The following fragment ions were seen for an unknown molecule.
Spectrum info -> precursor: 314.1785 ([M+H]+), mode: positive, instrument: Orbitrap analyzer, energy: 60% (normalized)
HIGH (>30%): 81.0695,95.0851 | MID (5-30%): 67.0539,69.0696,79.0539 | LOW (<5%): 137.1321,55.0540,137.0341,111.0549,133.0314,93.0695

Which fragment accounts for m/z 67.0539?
C5H7+
Suggest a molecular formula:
C16H27NO3S
Substructures:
amide, sulfone
Annotation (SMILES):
O=C(NC1CCS(=O)(=O)CC1)C1CCC2CCCCC2C1
